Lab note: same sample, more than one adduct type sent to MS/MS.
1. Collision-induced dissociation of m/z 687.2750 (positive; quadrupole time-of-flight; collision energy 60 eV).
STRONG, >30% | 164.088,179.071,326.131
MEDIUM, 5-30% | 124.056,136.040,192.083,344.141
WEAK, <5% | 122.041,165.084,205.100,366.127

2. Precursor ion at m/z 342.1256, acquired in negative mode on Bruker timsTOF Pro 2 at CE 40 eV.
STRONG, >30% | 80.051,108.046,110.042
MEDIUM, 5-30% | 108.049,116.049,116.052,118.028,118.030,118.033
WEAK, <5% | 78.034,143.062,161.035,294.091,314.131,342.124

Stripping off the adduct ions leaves 343.1339 from 687.2750 as [2M+H]+; 343.1329 from 342.1256 as [M-H]-.
1. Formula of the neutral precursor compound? C18H18FN3O3
2. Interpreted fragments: from the [M-H]- precursor, 294.091 C16H12N3O3-, 118.030 C7H4NO-, 116.049 C8H6N-, 110.042 C6H5FN-, 108.046 C6H6NO-
3. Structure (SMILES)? Cn1ccc(C(=O)NC2CCCN(c3ccccc3F)C2=O)cc1=O
